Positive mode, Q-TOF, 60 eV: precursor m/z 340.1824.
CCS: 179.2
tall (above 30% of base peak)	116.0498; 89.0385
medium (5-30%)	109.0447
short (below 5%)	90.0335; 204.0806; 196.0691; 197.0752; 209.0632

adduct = [M+H]+
formula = C20H22FN3O
fragments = 116.0498 C8H6N+, 109.0447 C7H6F+, 89.0385 C7H5+
groups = amide; tertiary amine; nitrile; benzene ring; aryl fluoride
smiles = CN(C)CCN(Cc1cccc(C#N)c1)C(=O)Cc1cccc(F)c1
